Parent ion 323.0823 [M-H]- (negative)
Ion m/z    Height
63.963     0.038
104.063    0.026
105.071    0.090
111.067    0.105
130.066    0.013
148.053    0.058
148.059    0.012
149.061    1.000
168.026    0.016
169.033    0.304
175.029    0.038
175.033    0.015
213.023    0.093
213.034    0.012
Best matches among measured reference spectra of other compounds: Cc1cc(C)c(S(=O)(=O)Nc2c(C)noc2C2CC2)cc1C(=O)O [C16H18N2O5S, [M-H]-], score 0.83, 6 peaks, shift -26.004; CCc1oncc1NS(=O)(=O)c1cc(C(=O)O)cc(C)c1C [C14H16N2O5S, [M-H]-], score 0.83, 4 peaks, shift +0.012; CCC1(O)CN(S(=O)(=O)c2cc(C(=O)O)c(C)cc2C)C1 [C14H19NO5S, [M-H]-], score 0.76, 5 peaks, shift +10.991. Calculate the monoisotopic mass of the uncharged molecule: 324.0892. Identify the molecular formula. C13H16N4O4S. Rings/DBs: 8. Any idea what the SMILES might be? Cc1cc(C)c(S(=O)(=O)Nc2nnn(C)c2C)cc1C(=O)O. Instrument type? Bruker timsTOF Pro 2. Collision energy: 40 eV. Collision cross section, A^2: 164.7.
